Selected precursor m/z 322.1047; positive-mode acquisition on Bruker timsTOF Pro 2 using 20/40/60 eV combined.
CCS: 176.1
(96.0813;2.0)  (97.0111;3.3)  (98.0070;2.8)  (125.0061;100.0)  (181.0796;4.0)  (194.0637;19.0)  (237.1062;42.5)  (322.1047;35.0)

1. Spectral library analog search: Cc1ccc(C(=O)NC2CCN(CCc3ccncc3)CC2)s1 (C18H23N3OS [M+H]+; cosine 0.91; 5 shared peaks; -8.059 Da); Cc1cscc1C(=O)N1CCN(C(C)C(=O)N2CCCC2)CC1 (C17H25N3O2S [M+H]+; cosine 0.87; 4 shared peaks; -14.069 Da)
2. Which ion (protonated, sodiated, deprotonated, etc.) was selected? [M+H]+
3. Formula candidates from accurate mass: C15H19N3OS2 (+1.5 ppm), C13H21FNO3PS (+3.3 ppm), C10H11F4N7O (+4.1 ppm), C14H15N3O6 (+4.2 ppm), C10H19F3NO5P (+6.6 ppm); 62 CHNOPSFCl formulas within 10 ppm
4. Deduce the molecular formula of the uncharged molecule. C15H19N3OS2
5. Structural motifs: amide; tertiary amine; piperidine; thiophene; thiazole
6. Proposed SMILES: Cc1ccc(C(=O)NC2CCN(Cc3nccs3)CC2)s1
